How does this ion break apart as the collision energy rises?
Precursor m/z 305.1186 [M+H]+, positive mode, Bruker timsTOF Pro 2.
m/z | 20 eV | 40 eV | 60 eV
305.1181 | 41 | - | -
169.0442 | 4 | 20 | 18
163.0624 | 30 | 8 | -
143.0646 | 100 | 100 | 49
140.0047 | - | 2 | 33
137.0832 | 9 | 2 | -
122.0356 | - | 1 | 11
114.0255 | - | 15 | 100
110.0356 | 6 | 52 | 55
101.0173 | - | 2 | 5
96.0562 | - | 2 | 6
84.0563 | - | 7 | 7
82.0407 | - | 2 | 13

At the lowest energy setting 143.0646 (C6H11N2S+) is the base peak; at the highest, 114.0255 (C4H6N2S+) is.
{"fragments": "169.0442 C7H9N2OS+; 163.0624 C7H7N4O+; 143.0646 C6H11N2S+; 122.0356 C5H4N3O+; 114.0255 C4H6N2S+; 110.0356 C4H4N3O+; 82.0407 C3H4N3+", "formula": "C13H16N6OS", "smiles": "CCCc1csc(NC(=O)Nc2ccn(CCC#N)n2)n1"}
